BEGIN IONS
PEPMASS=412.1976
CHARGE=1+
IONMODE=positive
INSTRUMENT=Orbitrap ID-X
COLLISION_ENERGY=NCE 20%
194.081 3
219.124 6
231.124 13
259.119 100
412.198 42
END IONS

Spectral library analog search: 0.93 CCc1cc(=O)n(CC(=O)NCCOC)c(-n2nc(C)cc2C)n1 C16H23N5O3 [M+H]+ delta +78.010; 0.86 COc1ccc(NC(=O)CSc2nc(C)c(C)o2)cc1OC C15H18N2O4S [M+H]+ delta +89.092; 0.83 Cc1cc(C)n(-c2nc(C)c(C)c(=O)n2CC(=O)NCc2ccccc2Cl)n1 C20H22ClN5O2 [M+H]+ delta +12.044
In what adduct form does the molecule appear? [M+H]+
Neutral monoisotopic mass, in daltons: 411.1907
Formulas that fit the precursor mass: C21H25N5O4 (-0.8 ppm), C16H25F4N5O3 (+2.4 ppm), C13H30Cl2F3N7 (+2.8 ppm), C20H28F2N3O2P (+3.9 ppm), C14H30FN7O2S2 (+4.1 ppm); 46 CHNOPSFCl formulas within 5 ppm
Determine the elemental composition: C21H25N5O4
Calculated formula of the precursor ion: C21H26N5O4+
Fragment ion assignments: 259.119 C13H15N4O2+, 231.124 C12H15N4O+, 219.124 C11H15N4O+
Report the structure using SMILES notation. COc1ccc(NC(=O)Cn2c(-n3nc(C)cc3C)nc(C)c(C)c2=O)c(OC)c1
